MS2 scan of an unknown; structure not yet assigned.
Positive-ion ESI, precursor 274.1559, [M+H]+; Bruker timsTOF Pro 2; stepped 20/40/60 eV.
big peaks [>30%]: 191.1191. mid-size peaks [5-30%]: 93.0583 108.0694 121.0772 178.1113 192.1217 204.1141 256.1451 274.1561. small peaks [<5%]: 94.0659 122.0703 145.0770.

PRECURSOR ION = C15H20N3O2+
FRAGMENTS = 256.1451 C15H18N3O+, 204.1141 C11H14N3O+, 191.1191 C11H15N2O+, 178.1113 C10H14N2O+, 145.0770 C9H9N2+, 121.0772 C7H9N2+, 108.0694 C6H8N2+, 93.0583 C6H7N+
FORMULA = C15H19N3O2
GROUPS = amide; aniline nitrogen; benzene ring
NAME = 2-methyl-N-(3-{[(5-methyl-1,2-oxazol-3-yl)methyl]amino}phenyl)propanamide
SMILES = Cc1cc(CNc2cccc(NC(=O)C(C)C)c2)no1
